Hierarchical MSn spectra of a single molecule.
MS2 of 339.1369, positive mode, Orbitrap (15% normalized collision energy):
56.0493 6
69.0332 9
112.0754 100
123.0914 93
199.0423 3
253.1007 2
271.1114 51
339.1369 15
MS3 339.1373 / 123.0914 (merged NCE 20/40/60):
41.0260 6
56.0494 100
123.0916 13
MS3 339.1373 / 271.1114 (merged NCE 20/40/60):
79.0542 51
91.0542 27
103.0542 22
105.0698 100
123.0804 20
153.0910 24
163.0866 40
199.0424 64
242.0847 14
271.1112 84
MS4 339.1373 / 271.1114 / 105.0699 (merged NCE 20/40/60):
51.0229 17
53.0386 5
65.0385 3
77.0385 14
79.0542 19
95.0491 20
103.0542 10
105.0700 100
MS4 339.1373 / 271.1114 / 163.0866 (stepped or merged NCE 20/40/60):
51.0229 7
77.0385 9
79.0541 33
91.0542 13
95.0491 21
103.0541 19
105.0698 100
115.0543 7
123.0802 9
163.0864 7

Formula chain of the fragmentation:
C16H23N2O4S+, minus C9H12O4S gives C7H11N2+
C16H23N2O4S+, minus C4H4O gives C12H19N2O3S+, minus C4H10N2O3S gives C8H9+
adduct: [M+H]+
formula: C16H22N2O4S
name: 1-cyclopropanecarbonyl-3-(4-methoxy-3,5-dimethylbenzenesulfonyl)imidazolidine
smiles: COc1c(C)cc(S(=O)(=O)N2CCN(C(=O)C3CC3)C2)cc1C
